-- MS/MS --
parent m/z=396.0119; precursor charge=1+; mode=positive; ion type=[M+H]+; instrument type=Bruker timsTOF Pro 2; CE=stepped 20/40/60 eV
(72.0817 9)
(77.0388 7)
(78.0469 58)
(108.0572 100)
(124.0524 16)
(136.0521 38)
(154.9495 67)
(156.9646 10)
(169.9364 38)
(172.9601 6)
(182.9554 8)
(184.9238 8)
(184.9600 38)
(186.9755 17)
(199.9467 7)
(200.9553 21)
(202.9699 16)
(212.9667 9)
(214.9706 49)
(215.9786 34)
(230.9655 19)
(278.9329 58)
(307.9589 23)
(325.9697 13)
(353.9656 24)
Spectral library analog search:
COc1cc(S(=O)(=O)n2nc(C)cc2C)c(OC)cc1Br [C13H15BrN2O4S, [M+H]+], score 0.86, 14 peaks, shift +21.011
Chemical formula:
C13H18BrNO6S
Suggested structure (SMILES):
COc1cc(S(=O)(=O)N(CC(=O)O)C(C)C)c(OC)cc1Br
